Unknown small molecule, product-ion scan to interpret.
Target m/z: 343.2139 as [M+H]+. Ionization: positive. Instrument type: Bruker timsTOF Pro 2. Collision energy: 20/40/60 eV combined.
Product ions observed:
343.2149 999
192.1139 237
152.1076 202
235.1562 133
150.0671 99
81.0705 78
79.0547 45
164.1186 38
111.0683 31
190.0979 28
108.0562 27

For [M+H]+ the neutral molecule weighs 343.2139 - 1.0073 = 342.2066.
32 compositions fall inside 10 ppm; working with C19H26N4O2 (+3.1 ppm; RDBE 9).
Fragment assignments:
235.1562 C12H19N4O+, loss of C7H8O
192.1139 C10H14N3O+, loss of C9H13NO
164.1186 C9H14N3+, loss of C10H13NO2
152.1076 C9H14NO+, loss of C10H13N3O
150.0671 C7H8N3O+, loss of C12H19NO
81.0705 C6H9+, loss of C13H18N4O2
79.0547 C6H7+, loss of C13H20N4O2
Substructure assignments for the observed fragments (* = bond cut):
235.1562 *N1CCOC(c2ccnc(N3CCCC3)n2)C1
164.1186 *C(*)c1ccnc(N2CCCC2)n1
81.0705 *C1CC1C1CC1
79.0547 *C1CC1C1CC1
Output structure O=C(C1CC1C1CC1)N1CCOC(c2ccnc(N3CCCC3)n2)C1, formula C19H26N4O2.
